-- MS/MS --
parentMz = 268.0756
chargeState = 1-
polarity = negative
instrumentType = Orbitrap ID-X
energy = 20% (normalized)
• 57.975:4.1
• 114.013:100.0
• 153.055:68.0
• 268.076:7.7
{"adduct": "[M-H]-", "candidate_formulas": "C9H17F2N3S2 (-1.2 ppm), C11H15N3O3S (-2.0 ppm), C19H11NO (-4.4 ppm), C11H18ClF2NS (+4.5 ppm); 14 CHNOPSFCl formulas within 5 ppm", "formula": "C11H15N3O3S", "fragments": "153.055 C8H9O3-; 114.013 C3H4N3S-", "smiles": "Cc1nnc(NC(=O)C2CCCCC2C(=O)O)s1", "name": "2-[(5-methyl-1,3,4-thiadiazol-2-yl)carbamoyl]cyclohexane-1-carboxylic Acid"}
